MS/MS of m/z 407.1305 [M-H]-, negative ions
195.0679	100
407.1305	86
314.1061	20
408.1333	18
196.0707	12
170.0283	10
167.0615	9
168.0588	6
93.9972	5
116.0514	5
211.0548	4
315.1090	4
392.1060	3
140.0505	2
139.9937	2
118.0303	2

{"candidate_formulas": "C28H16N4 (+0.7 ppm), C12H22ClFN10OS (+1.6 ppm), C21H22F2O6 (-1.6 ppm), C20H20N6O2S (+2.3 ppm), C14H22F2N6O4S (-3.3 ppm); 186 CHNOPSFCl formulas within 10 ppm", "formula": "C20H20N6O2S", "groups": "sulfonamide, benzene ring", "smiles": "CNS(=O)(=O)c1ccc(C(C)Nc2ccc3nnc(-c4ccccc4)n3n2)cc1", "instrument": "Bruker timsTOF Pro 2", "collision_energy": "20/40/60 eV combined", "ccs": "188.1"}
